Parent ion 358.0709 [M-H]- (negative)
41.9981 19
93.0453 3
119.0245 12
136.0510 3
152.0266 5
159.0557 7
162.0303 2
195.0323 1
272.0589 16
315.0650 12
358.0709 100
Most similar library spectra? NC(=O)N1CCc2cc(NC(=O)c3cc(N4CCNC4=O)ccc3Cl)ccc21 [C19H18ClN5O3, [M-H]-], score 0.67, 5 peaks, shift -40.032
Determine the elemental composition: C16H14ClN5O3
Deduce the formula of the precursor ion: C16H13ClN5O3-
Are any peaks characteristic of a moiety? 41.9981 = cyanate
RDB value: 12
Predicted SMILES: NC(=O)c1ccc(NC(=O)c2ccc(Cl)c(N3CCNC3=O)c2)cn1
Proposed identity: 5-[4-chloro-3-(2-oxoimidazolidin-1-yl)benzamido]pyridine-2-carboxamide
Which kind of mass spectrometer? Orbitrap ID-X
Collision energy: merged NCE 20/45/60
